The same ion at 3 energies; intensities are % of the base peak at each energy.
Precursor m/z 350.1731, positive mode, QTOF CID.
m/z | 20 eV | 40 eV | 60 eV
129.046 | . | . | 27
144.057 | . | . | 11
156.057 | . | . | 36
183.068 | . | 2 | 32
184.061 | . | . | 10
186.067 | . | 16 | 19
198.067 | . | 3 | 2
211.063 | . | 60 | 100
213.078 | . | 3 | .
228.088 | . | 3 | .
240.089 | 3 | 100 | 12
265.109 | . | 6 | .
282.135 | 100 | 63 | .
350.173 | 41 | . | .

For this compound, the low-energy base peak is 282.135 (C15H16N5O+) and the high-energy base peak is 211.063 (C11H7N4O+).
Question: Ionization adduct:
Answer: [M+H]+
Question: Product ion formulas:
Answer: 282.135 C15H16N5O+, 240.089 C12H10N5O+, 211.063 C11H7N4O+, 183.068 C10H7N4+
Question: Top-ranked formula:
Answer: C18H19N7O
Question: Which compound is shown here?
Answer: 6-{[3-(1H-imidazol-1-yl)-2-methylpropyl]amino}-1-phenyl-1H,4H,5H-pyrazolo[3,4-d]pyrimidin-4-one
Question: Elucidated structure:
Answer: CC(CNc1nc2c(cnn2-c2ccccc2)c(=O)[nH]1)Cn1ccnc1
